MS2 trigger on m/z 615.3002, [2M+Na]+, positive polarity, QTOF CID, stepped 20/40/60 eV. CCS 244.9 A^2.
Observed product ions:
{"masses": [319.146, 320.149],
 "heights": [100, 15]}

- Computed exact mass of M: 296.1558
- Top-ranked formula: C15H24N2O2S
